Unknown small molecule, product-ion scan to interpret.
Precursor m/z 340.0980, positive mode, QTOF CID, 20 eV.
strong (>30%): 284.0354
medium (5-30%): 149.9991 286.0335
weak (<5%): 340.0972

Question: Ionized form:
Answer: [M+Na]+
Question: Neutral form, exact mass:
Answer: 317.1086
Question: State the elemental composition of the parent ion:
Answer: C17H19NNaO3S+
Question: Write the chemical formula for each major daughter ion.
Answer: 284.0354 C13H11NNaO3S+; 149.9991 C5H5NNaOS+
Question: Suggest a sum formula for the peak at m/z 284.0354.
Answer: C13H11NNaO3S+
Question: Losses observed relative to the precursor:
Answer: C4H8 (butene) to 284.0354
Question: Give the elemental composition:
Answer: C17H19NO3S
Question: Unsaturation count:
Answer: 9
Question: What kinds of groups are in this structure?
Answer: ester; amide; benzene ring; thiophene
Question: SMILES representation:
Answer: c1cccc(C(NC(=O)c2cccs2)C(=O)OC(C)(C)C)c1
